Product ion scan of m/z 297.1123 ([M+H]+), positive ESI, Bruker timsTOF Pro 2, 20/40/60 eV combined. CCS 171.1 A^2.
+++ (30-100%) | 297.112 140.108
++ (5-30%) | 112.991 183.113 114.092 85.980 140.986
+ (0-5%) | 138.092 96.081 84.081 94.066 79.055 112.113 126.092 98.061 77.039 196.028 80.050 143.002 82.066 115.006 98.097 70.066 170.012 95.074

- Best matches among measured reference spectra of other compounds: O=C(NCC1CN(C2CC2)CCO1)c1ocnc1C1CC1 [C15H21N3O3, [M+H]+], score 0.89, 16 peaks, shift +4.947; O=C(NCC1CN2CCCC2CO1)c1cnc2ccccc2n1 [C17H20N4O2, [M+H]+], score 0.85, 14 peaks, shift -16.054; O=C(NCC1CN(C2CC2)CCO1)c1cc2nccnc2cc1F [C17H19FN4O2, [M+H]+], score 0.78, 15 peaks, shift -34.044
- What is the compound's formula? C13H17ClN4O2
- Can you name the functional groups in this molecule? amide, tertiary amine, morpholine, pyrimidine, aryl chloride
- Structure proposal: O=C(NCC1CN(C2CC2)CCO1)c1ncncc1Cl
